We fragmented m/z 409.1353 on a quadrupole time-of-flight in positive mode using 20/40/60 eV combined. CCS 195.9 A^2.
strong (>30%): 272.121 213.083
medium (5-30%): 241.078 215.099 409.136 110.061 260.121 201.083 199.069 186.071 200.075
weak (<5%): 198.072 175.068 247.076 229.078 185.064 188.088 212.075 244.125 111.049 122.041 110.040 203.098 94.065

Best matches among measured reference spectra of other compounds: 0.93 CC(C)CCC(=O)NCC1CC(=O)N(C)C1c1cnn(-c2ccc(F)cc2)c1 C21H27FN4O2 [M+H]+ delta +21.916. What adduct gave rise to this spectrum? [M+H]+. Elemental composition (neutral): C18H21FN4O4S. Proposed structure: CN1C(=O)CC(CNC(=O)CS(C)(=O)=O)C1c1cnn(-c2ccc(F)cc2)c1.
